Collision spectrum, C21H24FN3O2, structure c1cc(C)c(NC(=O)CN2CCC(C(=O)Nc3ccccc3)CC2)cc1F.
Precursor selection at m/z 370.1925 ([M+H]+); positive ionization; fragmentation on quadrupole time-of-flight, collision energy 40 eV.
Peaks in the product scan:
Major, >30%: m/z 124.076 [C7H10NO+]; 217.134 [C13H17N2O+]
Moderate, 5-30%: m/z 84.081 [C5H10N+]; 96.081 [C6H10N+]; 106.065 [C7H8N+]; 112.076 [C6H10NO+]; 152.071 [C8H10NO2+]; 174.092 [C11H12NO+]
Ion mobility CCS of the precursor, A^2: 198.2
